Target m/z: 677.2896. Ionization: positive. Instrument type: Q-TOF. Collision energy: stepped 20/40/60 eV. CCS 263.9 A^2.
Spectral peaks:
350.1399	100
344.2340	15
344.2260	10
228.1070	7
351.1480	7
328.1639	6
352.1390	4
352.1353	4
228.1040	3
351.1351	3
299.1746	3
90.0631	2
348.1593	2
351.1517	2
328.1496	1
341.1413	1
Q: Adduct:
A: [2M+Na]+
Q: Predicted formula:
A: C16H25NO4S
Q: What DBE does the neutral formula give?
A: 5
Q: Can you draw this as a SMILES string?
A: Cc1ccc(C(C)(C)C)cc1S(=O)(=O)NC1CC(O)C(O)C1
